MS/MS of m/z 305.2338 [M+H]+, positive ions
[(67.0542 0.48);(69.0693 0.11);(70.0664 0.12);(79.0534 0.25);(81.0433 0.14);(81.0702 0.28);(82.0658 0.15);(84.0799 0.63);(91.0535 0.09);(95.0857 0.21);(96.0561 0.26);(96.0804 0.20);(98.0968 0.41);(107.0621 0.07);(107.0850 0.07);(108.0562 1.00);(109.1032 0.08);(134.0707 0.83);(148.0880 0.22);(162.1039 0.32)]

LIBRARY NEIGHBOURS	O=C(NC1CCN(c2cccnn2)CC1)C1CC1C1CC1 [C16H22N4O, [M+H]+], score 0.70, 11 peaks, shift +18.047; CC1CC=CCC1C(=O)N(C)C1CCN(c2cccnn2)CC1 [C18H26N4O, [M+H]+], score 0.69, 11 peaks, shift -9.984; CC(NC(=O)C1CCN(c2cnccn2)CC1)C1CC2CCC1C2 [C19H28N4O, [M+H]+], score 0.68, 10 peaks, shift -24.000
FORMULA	C17H28N4O
PRECURSOR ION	C17H29N4O+
FRAGMENTS	162.1039 C9H12N3+; 134.0707 C7H8N3+; 108.0562 C5H6N3+; 98.0968 C6H12N+; 96.0561 C4H6N3+; 84.0799 C5H10N+; 81.0702 C6H9+; 67.0542 C5H7+
GROUPS	alcohol; tertiary amine; piperidine
SMILES	OC(CC1CCCC1)CN1CCC(Nc2cccnn2)CC1
INSTRUMENT	Bruker timsTOF Pro 2
COLLISION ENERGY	60 eV
CCS	176.2
